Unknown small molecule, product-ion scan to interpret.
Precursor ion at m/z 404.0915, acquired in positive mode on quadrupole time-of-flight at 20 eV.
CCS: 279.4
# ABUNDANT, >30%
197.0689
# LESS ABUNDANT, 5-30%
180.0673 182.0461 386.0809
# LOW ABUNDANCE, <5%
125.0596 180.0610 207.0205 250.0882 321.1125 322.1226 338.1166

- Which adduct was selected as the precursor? [M+H]+
- Monoisotopic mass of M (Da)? 403.0838
- Write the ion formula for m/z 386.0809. C18H16N3O5S+
- What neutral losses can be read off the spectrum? H2O (water) to 386.0809
- Based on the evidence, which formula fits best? C18H17N3O6S
- Suggested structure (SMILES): COc1cc(C(=O)O)cc(NS(=O)(=O)c2cnn(-c3ccccc3)c2)c1OC
